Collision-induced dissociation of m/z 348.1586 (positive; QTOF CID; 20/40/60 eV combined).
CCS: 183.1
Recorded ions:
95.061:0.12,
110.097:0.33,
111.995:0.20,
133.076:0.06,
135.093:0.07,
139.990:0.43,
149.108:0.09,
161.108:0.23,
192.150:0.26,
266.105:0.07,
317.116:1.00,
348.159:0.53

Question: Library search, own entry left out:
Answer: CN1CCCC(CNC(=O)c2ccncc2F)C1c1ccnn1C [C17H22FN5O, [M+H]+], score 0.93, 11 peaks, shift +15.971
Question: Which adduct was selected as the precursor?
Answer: [M+H]+
Question: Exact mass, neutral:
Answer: 347.1513
Question: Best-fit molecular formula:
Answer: C17H22ClN5O
Question: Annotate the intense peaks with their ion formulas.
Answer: 317.116 C16H18ClN4O+; 192.150 C11H18N3+; 139.990 C6H3ClNO+; 111.995 C5H3ClN+; 110.097 C7H12N+
Question: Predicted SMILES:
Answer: n1ccc(C(=O)NCC2CCCN(C)C2c2ccnn2C)c(Cl)c1
